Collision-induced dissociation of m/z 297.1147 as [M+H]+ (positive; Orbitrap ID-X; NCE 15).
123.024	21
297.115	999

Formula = C16H13FN4O
Groups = amide, benzene ring, aryl fluoride
Smiles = Cn1cnc(-c2cccc(NC(=O)c3ccc(F)cc3)c2)n1
